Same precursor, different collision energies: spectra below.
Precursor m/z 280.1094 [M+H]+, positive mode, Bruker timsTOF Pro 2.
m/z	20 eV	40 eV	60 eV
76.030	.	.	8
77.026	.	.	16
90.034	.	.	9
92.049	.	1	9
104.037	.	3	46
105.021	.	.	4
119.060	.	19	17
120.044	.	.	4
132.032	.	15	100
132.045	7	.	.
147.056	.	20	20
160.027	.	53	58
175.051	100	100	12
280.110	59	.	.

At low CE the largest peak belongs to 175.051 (C9H7N2O2+); by high CE, 132.032 (C7H4N2O+) is largest.
Label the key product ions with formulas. 175.051 C9H7N2O2+, 160.027 C8H4N2O2+, 147.056 C8H7N2O+, 132.032 C7H4N2O+, 119.060 C7H7N2+, 104.037 C6H4N2+, 77.026 C5H3N+. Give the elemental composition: C13H14FN3O3. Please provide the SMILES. COc1cccc2c(C(=O)N3CC(F)(CO)C3)cnn12.
